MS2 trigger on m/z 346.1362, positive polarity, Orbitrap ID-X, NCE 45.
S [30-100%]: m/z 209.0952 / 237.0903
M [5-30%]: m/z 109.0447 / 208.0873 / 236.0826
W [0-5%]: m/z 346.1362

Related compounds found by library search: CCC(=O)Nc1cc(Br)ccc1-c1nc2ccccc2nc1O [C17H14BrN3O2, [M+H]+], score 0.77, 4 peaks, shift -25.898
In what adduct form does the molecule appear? [M+H]+
What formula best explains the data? C21H16FN3O
Major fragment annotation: 237.0903 C14H11N3O+, 236.0826 C14H10N3O+, 208.0873 C13H10N3+, 109.0447 C7H6F+
Are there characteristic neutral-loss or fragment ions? 109.0447 = fluorobenzyl
How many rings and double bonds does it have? 15
Library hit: LolCDE-IN-1
Structural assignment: Fc1ccc(COc2cccc(-c3[nH]ncc3-c3ccncc3)c2)cc1
